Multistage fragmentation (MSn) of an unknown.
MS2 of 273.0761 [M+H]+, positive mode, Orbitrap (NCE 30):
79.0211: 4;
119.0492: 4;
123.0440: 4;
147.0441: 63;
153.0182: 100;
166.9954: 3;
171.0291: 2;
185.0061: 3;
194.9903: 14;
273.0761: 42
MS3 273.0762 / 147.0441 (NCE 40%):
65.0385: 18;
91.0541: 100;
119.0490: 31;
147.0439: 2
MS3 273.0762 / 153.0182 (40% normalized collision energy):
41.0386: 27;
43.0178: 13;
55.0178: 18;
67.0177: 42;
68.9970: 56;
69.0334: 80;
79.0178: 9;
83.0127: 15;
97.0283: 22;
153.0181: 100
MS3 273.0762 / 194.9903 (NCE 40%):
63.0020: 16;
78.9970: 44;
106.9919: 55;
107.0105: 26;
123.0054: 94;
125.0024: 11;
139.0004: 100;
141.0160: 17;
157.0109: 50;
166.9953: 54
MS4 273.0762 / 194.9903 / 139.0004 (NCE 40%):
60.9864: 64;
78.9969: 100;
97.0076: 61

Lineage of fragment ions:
C15H13O5+, minus C6H6O3 gives C9H7O2+
C15H13O5+, minus C8H8O gives C7H5O4+
Formula: C15H12O5
Class: Linear 1,3-diarylpropanoids
Np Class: Shikimates and Phenylpropanoids / Flavonoids / Chalcones
Name: naringenin chalcone
Smiles: O=C(C=Cc1ccc(O)cc1)c1c(O)cc(O)cc1O
Reported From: Streptomyces venezuelae, Salvia xalapensis, Salvia leucantha, Populus tristis and others
